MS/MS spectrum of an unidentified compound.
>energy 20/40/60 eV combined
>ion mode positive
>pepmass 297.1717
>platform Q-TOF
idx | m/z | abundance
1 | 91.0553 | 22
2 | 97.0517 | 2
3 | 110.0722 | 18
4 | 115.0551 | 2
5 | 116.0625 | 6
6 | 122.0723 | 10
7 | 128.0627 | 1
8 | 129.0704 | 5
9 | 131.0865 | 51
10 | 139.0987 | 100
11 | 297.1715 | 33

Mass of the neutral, [M+H]+ basis: 297.1717 - 1.0073 = 296.1644 Da
Tolerance 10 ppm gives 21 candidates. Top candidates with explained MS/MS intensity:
C14H21FN4O2 -1.5 ppm, 100%
C17H20N4O +2.4 ppm, 100%
C15H25N2O2P -3.2 ppm, 100%
C10H17FN10 +7.6 ppm, 100%
Equally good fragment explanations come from C17H20N4O and C10H17FN10. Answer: C17H20N4O, with +2.4 ppm error and RDBE 10.
Fragments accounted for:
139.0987 C6H11N4+, loss of C11H10O
131.0865 C10H11+, loss of C7H10N4O
129.0704 C10H9+, loss of C7H12N4O
122.0723 C6H8N3+, loss of C11H13NO
116.0625 C9H8+, loss of C8H13N4O
110.0722 C5H8N3+, loss of C12H13NO
91.0553 C7H7+, loss of C10H14N4O; benzyl/tropylium
Candidate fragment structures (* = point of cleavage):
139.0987 *NCc1nncn1C1CC1
131.0865 *C1CCCc2ccccc21
129.0704 *C1CCCc2ccccc21
122.0723 *Cc1nncn1C1CC1
Best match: O=C(NCc1nncn1C1CC1)C1CCCc2ccccc21 [C17H20N4O]
